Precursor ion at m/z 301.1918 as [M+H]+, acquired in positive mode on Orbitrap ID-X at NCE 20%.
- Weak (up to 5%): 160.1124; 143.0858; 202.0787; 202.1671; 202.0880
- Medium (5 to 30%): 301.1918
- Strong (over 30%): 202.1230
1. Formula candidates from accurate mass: C11H24N8S (+0.2 ppm), C13H27F3N2S (-0.6 ppm), C18H24N2O2 (+2.5 ppm); 11 CHNOPSFCl formulas within 5 ppm
2. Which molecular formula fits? C18H24N2O2
3. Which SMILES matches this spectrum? CC(=O)N1CCC(C(=O)NC2CCC2)(c2ccccc2)CC1
